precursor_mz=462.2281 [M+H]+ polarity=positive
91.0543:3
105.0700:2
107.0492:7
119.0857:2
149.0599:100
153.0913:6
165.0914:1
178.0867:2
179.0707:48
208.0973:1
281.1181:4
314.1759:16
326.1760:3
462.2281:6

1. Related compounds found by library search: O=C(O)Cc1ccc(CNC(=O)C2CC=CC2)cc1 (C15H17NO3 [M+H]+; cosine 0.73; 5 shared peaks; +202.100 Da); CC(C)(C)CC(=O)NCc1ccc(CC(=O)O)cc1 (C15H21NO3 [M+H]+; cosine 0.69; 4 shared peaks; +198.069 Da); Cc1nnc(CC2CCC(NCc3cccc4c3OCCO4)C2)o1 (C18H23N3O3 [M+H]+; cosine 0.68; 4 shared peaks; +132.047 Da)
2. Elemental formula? C28H31NO5
3. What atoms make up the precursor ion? C28H32NO5+
4. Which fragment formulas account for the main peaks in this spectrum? 314.1759 C19H24NO3+, 179.0707 C10H11O3+, 153.0913 C9H13O2+, 149.0599 C9H9O2+, 107.0492 C7H7O+
5. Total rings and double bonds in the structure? 14
6. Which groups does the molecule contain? carboxylic acid; amide; methoxy; benzene ring
7. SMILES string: COc1cc(C(=O)N(CCCc2ccccc2)Cc2ccc(CC(=O)O)cc2)cc(OC)c1C
8. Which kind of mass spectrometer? Orbitrap ID-X
9. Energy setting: NCE 30
